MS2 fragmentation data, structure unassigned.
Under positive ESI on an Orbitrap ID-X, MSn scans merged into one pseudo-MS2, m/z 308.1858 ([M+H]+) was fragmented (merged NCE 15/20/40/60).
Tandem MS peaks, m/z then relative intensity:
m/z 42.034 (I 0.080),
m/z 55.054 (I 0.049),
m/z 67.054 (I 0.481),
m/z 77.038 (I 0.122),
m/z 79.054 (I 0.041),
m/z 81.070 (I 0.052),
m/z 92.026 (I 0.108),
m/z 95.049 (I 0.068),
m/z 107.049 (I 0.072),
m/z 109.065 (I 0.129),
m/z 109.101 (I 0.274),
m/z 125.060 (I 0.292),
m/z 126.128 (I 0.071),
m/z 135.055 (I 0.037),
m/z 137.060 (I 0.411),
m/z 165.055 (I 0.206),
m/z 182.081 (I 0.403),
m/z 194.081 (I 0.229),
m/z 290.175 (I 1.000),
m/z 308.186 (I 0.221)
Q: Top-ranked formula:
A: C17H25NO4
Q: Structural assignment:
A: COc1cccc(OCC(=O)NCC(O)C2CCCCC2)c1
